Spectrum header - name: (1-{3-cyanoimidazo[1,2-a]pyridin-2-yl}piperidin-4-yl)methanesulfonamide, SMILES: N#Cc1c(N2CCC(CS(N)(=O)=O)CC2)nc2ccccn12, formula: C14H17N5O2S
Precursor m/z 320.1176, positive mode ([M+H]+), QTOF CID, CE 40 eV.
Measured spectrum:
5–30 %: 144.056	146.072	158.067	159.068	169.052	170.072	184.082	196.087	197.086	209.088	210.094	211.099	225.114
> 30 %: 171.067	185.083	239.129
CCS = 170.5
